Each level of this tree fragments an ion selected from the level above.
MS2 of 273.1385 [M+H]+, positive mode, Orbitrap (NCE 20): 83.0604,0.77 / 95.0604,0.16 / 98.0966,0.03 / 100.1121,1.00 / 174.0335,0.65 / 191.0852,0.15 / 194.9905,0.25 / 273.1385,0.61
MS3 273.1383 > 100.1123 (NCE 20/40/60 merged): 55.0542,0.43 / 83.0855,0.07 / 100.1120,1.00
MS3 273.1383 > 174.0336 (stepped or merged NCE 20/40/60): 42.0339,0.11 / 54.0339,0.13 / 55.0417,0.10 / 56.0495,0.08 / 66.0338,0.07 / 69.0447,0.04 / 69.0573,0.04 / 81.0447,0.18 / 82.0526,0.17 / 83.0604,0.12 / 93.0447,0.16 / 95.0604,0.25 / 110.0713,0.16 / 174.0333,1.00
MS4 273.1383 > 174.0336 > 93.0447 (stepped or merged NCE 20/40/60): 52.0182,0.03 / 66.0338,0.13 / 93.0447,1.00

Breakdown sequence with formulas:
C11H21N4O2S+ -(C5H7N3O2S)-> C6H14N+
C11H21N4O2S+ -(C6H13N)-> C5H8N3O2S+ -(H3NO2S)-> C5H5N2+
formula	C11H20N4O2S
smiles	Cc1[nH]ncc1CNS(=O)(=O)N1CCCCC1C
